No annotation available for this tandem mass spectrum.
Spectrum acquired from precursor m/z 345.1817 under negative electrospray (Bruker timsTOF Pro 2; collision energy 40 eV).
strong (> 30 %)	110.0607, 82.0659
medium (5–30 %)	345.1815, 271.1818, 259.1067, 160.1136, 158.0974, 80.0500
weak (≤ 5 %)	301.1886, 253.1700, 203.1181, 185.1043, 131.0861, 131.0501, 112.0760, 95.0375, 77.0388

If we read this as [M-H]-, the neutral should be 345.1817 + 1.0073 = 346.1890 Da.
formula_candidates=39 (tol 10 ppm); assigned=C19H26N2O4; error=-0.8 ppm; rdbe=8
Product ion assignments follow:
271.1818 C17H23N2O-, loss of C2H2O3
259.1067 C14H15N2O3-, loss of C5H10O
158.0974 C11H12N-, loss of C8H13NO4
110.0607 C6H8NO-, loss of C13H17NO3
82.0659 C5H8N-, loss of C14H17NO4
Formula C19H26N2O4 - structure CCC1(CNC(=O)N2CCC(c3ccccc3C(=O)O)CC2)COC1.
